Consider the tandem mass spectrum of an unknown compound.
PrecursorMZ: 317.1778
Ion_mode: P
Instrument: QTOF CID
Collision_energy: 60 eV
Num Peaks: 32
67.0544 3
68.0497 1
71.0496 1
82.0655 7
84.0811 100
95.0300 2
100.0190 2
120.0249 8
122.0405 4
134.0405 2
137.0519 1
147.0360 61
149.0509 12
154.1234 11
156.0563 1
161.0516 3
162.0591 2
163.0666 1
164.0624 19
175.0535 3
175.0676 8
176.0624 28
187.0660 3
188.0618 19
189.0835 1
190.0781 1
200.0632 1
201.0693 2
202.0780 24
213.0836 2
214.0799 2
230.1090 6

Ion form [M+H]+; neutral M computed as 317.1778 - 1.0073 = 316.1705.
formula_candidates=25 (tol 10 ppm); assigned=C17H21FN4O; error=+1.8 ppm; rdbe=9
Given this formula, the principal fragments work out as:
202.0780 C11H9FN3+, loss of C6H13NO
188.0618 C10H7FN3+, loss of C7H15NO
176.0624 C9H7FN3+, loss of C8H15NO
175.0676 C10H8FN2+, loss of C7H14N2O
164.0624 C8H7FN3+, loss of C9H15NO
154.1234 C9H16NO+, loss of C8H6FN3
149.0509 C8H6FN2+, loss of C9H16N2O
147.0360 C8H4FN2+, loss of C9H18N2O
84.0811 C5H10N+, loss of C12H12FN3O; tetrahydropyridinium (piperidine type)
Structural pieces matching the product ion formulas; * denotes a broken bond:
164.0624 *N(*)c1ncnc2ccc(F)cc12
154.1234 *CCCC(C*)NC(=O)CCC
149.0509 *c1ncnc2ccc(F)cc12
147.0360 *c1ncnc2ccc(F)cc12
It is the C17H21FN4O compound drawn as c1nc(N2CCCC(NC(=O)CCC)C2)c2cc(F)ccc2n1.
